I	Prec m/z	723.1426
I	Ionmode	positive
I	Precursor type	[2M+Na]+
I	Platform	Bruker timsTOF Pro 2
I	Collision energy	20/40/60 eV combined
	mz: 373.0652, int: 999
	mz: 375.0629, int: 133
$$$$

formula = C16H18N2O3S2
precursor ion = C32H36N4NaO6S4+
fragments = 373.0652 C16H18N2NaO3S2+
